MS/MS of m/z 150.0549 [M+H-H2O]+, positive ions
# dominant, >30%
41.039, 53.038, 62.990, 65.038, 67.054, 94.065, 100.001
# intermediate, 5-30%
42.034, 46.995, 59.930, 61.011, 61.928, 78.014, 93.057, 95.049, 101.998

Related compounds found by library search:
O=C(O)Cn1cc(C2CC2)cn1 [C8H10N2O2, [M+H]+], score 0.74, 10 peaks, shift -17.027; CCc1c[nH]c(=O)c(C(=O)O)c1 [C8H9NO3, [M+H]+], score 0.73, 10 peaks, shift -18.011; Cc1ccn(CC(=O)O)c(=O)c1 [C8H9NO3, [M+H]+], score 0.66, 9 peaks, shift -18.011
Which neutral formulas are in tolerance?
C8H9NO3 (-0.3 ppm), C6H11F2NS (+1.0 ppm)
Assigned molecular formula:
C8H9NO3
Compound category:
Organoheterocyclic compounds > Pyridines and derivatives > Pyridine carboxaldehydes
Which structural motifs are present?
aldehyde, alcohol, pyridine
2D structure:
Cc1ncc(CO)c(C=O)c1O
Which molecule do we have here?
pyridoxal
Which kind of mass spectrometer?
Orbitrap ID-X
Energy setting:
60% (normalized)
